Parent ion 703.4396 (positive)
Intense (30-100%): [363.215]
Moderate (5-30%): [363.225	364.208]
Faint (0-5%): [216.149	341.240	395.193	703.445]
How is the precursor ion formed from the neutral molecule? [2M+Na]+
Determine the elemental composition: C20H28N4O
Annotated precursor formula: C40H56N8NaO2+
Predicted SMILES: c12nnc(CN3CCCC(CO)(c4ccccc4)C3)n1CCCCC2
Which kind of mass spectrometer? Bruker timsTOF Pro 2
Which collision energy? 20 eV
Collision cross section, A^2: 263.9
